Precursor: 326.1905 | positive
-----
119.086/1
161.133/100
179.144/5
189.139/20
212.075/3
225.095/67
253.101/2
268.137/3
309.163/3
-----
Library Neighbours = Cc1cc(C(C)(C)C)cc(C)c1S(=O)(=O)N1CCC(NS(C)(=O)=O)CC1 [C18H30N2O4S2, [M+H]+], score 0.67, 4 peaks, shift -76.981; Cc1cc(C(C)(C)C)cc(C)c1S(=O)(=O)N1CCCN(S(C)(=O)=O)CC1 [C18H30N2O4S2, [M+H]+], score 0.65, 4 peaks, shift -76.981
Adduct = [M+NH4]+
Formula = C16H24N2O2S
Rdbe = 6
Smiles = Cc1cc(C(C)(C)C)cc(C)c1S(=O)(=O)NC(C)CC#N
Instrument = Bruker timsTOF Pro 2
Collision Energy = 20 eV
Ccs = 270.4
